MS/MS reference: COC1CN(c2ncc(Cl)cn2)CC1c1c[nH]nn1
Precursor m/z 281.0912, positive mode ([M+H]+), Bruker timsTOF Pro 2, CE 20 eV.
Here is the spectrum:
mz,intensity,formula
80.050,361,C5H6N+
112.076,423,
180.033,443,C8H7ClN3+
192.033,336,C9H7ClN3+
221.059,397,
249.065,864,C10H10ClN6+
281.092,999,C11H14ClN6O+
CCS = 161.4
